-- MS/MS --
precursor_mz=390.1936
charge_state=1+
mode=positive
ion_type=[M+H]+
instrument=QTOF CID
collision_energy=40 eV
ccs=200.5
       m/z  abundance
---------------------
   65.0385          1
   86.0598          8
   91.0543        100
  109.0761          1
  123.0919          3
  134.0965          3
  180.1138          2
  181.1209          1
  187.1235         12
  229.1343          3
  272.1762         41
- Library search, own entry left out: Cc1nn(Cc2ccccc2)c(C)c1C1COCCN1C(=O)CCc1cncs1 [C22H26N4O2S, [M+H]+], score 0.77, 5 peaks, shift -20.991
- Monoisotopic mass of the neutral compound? 389.1852
- Formula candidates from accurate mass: C22H23N5O2 (+3.0 ppm), C22H31NOS2 (+4.2 ppm), C16H34ClFNO4P (-8.9 ppm); 79 CHNOPSFCl formulas within 10 ppm
- Molecular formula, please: C22H23N5O2
- What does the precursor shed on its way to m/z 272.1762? C6H2N2O
- Which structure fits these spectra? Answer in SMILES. Cc1nn(Cc2ccccc2)c(C)c1C1COCCN1C(=O)c1ccc(C#N)[nH]1
